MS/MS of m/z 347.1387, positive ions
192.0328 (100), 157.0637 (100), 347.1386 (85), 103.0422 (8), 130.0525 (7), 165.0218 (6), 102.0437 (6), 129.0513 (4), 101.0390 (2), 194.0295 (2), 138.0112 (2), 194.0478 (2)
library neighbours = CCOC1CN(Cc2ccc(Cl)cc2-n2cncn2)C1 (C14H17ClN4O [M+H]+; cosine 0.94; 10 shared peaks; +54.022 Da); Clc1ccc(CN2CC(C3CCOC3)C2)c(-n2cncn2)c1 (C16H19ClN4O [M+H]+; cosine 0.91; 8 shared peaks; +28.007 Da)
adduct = [M+H]+
candidate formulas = C16H19ClN6O (+1.6 ppm), C15H19N6O2P (+2.1 ppm), C19H17F3N2O (+6.1 ppm); 78 CHNOPSFCl formulas within 10 ppm
formula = C16H19ClN6O
smiles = CN1C(=O)NC2CN(Cc3ccc(Cl)cc3-n3cncn3)CCC21
instrument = Bruker timsTOF Pro 2
collision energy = stepped 20/40/60 eV
ccs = 177.6
